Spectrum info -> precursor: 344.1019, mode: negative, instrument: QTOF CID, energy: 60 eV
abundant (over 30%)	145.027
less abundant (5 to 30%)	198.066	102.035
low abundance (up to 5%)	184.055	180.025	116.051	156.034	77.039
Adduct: [M-H]-
Candidate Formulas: C18H14F3N3O (+0.8 ppm), C12H24FNO5S2 (+3.4 ppm), C7H16F5N5O5 (+5.8 ppm); 78 CHNOPSFCl formulas within 10 ppm
Formula: C18H14F3N3O
Precursor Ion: C18H13F3N3O-
Fragments: 198.066 C11H8N3O-; 145.027 C7H4F3-; 102.035 C7H4N-
Groups: amide; benzene ring; pyrazole; trifluoromethyl
Name: N-(3-methyl-5-phenyl-1H-pyrazol-4-yl)-3-(trifluoromethyl)benzamide
Smiles: Cc1n[nH]c(-c2ccccc2)c1NC(=O)c1cccc(C(F)(F)F)c1
